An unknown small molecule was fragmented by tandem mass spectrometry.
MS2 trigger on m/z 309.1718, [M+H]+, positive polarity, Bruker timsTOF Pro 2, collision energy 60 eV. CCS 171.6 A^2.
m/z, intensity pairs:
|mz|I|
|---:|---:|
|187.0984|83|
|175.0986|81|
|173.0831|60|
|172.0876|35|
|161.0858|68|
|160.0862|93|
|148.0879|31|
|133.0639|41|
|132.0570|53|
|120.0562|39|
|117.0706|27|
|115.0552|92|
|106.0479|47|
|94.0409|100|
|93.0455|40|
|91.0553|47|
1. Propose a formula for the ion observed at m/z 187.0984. C10H11N4+
2. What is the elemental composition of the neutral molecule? C18H20N4O
3. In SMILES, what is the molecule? CCc1nc(C#N)cc(N2CCOCC2Cc2ccccc2)n1
